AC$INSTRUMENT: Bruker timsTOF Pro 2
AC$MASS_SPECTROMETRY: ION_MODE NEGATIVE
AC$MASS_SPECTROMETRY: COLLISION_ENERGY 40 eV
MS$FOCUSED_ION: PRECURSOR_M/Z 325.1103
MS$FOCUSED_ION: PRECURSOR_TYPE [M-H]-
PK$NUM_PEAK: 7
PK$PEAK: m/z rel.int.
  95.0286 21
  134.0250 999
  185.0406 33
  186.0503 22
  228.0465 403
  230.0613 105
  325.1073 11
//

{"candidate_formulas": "C13H20F2O7 (-0.4 ppm), C17H15FN4O2 (-1.0 ppm), C12H18N6O3S (+4.5 ppm); 55 CHNOPSFCl formulas within 10 ppm", "formula": "C17H15FN4O2", "precursor_ion": "C17H14FN4O2-", "fragments": "228.0465 C13H7FNO2-, 134.0250 C7H4NO2-", "groups": "amide; benzene ring; aryl fluoride", "smiles": "C(COc1cccc(NC(=O)c2cccc(F)c2)c1)n1cncn1", "name": "3-fluoro-N-{3-[2-(1H-1,2,4-triazol-1-yl)ethoxy]phenyl}benzamide"}
